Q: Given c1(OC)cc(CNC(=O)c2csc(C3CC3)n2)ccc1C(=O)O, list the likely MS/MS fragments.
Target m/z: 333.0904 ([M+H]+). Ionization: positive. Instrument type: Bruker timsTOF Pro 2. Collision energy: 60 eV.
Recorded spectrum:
+++ (over 30%) | 94.042 [C6H6O+], 122.037 [C7H6O2+], 137.061 [C8H9O2+]
++ (5 to 30%) | 77.039 [C6H5+], 79.055 [C6H7+], 89.039 [C7H5+], 91.055 [C7H7+], 97.011, 105.034 [C7H5O+], 107.050 [C7H7O+], 124.022 [C6H6NS+], 152.018 [C7H6NOS+]
